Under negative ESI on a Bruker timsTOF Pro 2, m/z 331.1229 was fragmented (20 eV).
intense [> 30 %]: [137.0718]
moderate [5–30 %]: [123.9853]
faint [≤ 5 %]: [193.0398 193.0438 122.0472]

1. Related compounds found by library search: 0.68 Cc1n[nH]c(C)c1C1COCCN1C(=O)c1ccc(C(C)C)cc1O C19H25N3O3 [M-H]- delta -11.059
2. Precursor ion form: [M-H]-
3. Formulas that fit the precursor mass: C15H22ClFN2O3 (-0.4 ppm), C16H20N4O2S (-1.6 ppm), C10H23Cl2FN6O (+2.2 ppm); 66 CHNOPSFCl formulas within 10 ppm
4. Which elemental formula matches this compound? C16H20N4O2S
5. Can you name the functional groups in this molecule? urea; pyridine; pyrrolidine; thiophene
6. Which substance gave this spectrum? 3-{[2-(dimethylamino)pyridin-3-yl]oxy}-N-(thiophen-3-yl)pyrrolidine-1-carboxamide
7. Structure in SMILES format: CN(C)c1ncccc1OC1CCN(C(=O)Nc2ccsc2)C1
